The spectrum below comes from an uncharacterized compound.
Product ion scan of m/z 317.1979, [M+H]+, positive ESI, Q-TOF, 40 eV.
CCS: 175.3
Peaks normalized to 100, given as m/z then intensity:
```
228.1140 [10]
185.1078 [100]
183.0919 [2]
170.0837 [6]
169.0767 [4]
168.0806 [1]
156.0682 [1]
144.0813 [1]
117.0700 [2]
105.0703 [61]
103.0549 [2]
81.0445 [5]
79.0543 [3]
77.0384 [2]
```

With [M+H]+ as the ion type, we get M = 317.1979 - 1.0073 = 316.1906.
How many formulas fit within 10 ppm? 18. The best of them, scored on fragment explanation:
C17H24N4O2 +2.2 ppm, 100%
C10H21FN10O +7.1 ppm, 99%
C12H22F2N8 -9.3 ppm, 93%
We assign C17H24N4O2, which fits the MS/MS peaks best (+2.2 ppm; RDBE = 8).
Peak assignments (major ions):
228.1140 C13H14N3O+, loss of C4H11NO
185.1078 C12H13N2+, loss of C5H12N2O2
170.0837 C11H10N2+, loss of C6H15N2O2
169.0767 C11H9N2+, loss of C6H16N2O2
105.0703 C8H9+, loss of C9H16N4O2
81.0445 C4H5N2+, loss of C13H20N2O2
79.0543 C6H7+, loss of C11H18N4O2
Match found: C17H24N4O2 / CC(C)(O)CNC(=O)NCc1nccn1CCc1ccccc1
